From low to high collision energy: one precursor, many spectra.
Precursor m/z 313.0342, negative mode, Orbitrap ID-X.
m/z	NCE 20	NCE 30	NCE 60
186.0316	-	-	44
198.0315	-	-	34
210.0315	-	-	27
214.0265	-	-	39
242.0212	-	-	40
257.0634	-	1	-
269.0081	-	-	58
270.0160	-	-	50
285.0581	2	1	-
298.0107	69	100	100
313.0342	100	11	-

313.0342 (C16H9O7-) is most intense at low collision energy but is overtaken by 298.0107 (C15H6O7-) at high collision energy.
Question: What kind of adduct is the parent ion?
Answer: [M-H]-
Question: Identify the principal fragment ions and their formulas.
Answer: 298.0107 C15H6O7-; 270.0160 C14H6O6-; 269.0081 C14H5O6-
Question: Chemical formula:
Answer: C16H10O7
Question: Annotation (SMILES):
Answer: COc1cc(O)c2c(c1)oc(=O)c1c3cc(O)c(O)cc3oc21
Question: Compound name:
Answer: Wedelolactone
Question: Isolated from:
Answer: Eclipta prostrata, Eclipta alba, Sphagneticola calendulacea
